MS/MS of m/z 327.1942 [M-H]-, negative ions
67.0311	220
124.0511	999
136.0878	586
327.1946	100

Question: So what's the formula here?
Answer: C17H24N6O
Question: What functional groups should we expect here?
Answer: amide, piperidine, pyrazole, pyrimidine
Question: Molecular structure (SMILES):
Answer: CNC(=O)c1ccn(C2CCCN(c3ccnc(C(C)C)n3)C2)n1
Question: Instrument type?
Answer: Bruker timsTOF Pro 2
Question: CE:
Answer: 20 eV
Question: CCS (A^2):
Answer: 185.2
